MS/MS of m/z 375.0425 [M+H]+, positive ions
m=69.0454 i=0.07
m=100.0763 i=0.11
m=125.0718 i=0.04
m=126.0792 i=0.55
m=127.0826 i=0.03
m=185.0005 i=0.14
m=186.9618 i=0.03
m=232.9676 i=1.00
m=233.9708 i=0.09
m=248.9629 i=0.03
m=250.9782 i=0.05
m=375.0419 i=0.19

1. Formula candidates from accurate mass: C13H13ClFN4O4P (+1.4 ppm), C14H15ClN2O6S (+3.4 ppm), C16H12ClN4O3P (+4.5 ppm); 201 CHNOPSFCl formulas within 10 ppm
2. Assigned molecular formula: C14H15ClN2O6S
3. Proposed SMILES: COc1cc(S(=O)(=O)Nc2c(C)noc2CC)c(Cl)cc1C(=O)O
4. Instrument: Bruker timsTOF Pro 2
5. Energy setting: 20 eV
6. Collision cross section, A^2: 183.7
